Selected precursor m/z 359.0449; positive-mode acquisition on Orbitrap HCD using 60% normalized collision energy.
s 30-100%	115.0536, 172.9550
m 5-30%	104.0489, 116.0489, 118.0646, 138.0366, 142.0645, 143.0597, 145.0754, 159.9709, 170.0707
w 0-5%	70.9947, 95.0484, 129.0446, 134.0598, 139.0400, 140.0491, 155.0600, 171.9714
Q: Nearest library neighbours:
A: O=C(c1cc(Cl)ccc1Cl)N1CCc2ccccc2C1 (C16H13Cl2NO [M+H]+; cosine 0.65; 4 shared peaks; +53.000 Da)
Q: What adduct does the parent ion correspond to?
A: [M+H]+
Q: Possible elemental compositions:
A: C12H12Cl2F4N4 (+0.3 ppm), C20H10ClF3O (+1.1 ppm), C9H16Cl2N6O3S (-1.5 ppm), C17H12Cl2N4O (-3.3 ppm), C13H12F5O4P (-4.8 ppm); 82 CHNOPSFCl formulas within 5 ppm
Q: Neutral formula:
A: C17H12Cl2N4O
Q: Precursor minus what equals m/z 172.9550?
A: C10H10N4
Q: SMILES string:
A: [nH]1ncc(C=NNC(=O)c2ccc(Cl)cc2Cl)c1-c1ccccc1
